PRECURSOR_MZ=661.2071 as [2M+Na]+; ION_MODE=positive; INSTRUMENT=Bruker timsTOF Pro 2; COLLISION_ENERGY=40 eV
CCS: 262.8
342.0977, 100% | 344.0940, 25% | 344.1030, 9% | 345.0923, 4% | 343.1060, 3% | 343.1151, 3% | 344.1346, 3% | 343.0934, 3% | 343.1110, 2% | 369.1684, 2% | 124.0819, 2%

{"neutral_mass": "319.1088", "formula": "C16H18ClN3O2"}
